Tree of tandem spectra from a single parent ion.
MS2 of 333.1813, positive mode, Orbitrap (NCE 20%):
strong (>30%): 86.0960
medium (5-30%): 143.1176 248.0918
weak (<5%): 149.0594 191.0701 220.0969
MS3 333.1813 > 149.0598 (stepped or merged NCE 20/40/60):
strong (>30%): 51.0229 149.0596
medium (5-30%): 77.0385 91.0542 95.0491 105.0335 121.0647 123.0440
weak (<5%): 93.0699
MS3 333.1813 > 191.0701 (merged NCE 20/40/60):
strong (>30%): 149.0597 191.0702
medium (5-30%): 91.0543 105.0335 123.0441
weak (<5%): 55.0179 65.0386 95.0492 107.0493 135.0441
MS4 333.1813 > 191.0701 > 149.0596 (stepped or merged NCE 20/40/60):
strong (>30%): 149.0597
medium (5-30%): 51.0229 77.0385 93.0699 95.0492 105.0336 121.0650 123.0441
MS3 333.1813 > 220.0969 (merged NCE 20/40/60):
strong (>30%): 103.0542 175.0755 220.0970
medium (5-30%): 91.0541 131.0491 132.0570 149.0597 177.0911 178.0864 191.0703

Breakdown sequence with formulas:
C18H25N2O4+ -(C9H16N2O2)-> C9H9O2+
C18H25N2O4+ -(C7H14N2O)-> C11H11O3+ -(C2H2O)-> C9H9O2+
C18H25N2O4+ -(C6H11NO)-> C12H14NO3+
What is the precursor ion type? [M+H]+. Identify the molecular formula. C18H24N2O4. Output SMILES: O=C(CCc1ccc2c(c1)OCCO2)NCC(=O)N1CCCCC1.
